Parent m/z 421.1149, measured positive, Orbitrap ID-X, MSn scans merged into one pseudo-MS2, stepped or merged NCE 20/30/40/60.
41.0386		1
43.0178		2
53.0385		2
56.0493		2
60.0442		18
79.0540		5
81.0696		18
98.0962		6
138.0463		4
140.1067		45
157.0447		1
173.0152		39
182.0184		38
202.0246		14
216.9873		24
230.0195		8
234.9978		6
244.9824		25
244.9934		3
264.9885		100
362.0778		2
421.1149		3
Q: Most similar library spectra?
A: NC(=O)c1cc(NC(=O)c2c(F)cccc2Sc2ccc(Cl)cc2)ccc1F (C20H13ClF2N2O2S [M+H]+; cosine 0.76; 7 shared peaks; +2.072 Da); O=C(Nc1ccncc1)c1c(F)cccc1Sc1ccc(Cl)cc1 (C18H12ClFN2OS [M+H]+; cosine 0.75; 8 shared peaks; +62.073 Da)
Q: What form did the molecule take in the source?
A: [M+H]+
Q: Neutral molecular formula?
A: C21H22ClFN2O2S
Q: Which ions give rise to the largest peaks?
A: 264.9885 C13H7ClFOS+; 244.9824 C13H6ClOS+; 216.9873 C12H6ClS+; 202.0246 C12H7FS+; 182.0184 C12H6S+; 140.1067 C8H14NO+; 81.0696 C6H9+; 60.0442 C2H6NO+
Q: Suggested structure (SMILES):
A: N(C(=O)c1c(F)cccc1Sc1ccc(Cl)cc1)C1CCC(NC(C)=O)CC1
Q: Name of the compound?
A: 2-[(4-chlorophenyl)sulfanyl]-N-(4-acetamidocyclohexyl)-6-fluorobenzamide
